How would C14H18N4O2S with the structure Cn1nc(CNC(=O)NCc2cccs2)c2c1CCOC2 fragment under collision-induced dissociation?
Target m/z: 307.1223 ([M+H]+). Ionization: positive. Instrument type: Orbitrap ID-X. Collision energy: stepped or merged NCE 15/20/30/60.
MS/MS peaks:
30-100%:
168.1133 [C8H14N3O+], 151.0866 [C8H11N2O+], 121.0759 [C7H9N2+], 97.0105 [C5H5S+]
5-30%:
307.1223 [C14H19N4O2S+], 68.0493
0-5%:
264.1167, 194.0925 [C9H12N3O2+]
